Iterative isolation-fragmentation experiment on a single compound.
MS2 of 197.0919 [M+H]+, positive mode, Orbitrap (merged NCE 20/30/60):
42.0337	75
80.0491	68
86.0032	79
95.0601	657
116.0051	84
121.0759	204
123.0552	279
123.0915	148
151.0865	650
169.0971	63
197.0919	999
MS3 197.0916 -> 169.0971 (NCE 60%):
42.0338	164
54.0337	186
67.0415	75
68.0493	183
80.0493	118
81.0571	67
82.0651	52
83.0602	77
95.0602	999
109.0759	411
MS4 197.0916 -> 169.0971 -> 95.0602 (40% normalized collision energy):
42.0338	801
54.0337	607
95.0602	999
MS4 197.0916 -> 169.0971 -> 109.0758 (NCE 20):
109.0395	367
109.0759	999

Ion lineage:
C9H13N2O3+ -(CO)-> C8H13N2O2+ -(C3H6O2)-> C5H7N2+
C9H13N2O3+ -(CO)-> C8H13N2O2+ -(C2H4O2)-> C6H9N2+
Formula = C9H12N2O3
Smiles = Cn1cc(C2CCOC2C(=O)O)cn1
